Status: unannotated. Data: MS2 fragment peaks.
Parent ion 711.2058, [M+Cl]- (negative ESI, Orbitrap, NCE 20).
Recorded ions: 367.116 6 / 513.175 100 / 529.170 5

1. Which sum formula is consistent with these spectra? C33H40O15
2. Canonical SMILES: c12oc(-c3ccc(OC)cc3)c(OC3OC(C)C(O)C(O)C3O)c(=O)c1c(O)cc(OC1OC(CO)C(O)C(O)C1O)c2CC=C(C)C
3. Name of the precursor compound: Icariin
